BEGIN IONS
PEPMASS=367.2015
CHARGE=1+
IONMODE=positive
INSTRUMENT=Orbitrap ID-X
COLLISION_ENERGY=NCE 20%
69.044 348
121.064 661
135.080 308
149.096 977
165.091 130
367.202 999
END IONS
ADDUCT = [M+H]+
FORMULA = C22H26N2O3
FRAGMENTS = 165.091 C10H13O2+; 149.096 C10H13O+; 135.080 C9H11O+; 121.064 C8H9O+; 69.044 C3H5N2+
GROUPS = methoxy, benzene ring, imidazole
SMILES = COc1ccc(CCCOC(Cn2ccnc2)c2ccc(OC)cc2)cc1
